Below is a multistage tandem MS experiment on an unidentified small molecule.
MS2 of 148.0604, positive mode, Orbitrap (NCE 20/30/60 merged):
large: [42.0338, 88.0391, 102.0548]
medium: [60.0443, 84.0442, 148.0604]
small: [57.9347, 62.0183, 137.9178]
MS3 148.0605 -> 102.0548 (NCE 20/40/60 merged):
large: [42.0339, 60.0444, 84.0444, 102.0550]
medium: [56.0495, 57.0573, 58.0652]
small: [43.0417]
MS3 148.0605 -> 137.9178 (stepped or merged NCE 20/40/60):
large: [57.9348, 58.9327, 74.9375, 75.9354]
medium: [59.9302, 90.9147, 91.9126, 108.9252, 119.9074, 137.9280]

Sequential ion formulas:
C5H10NO4+ -(CH2O2)-> C4H8NO2+
Question: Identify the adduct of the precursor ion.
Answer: [M+H]+
Question: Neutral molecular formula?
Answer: C5H9NO4
Question: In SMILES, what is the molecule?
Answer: O=C(O)C(CC(=O)O)NC
Question: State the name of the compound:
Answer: N-methyl-D-aspartic acid
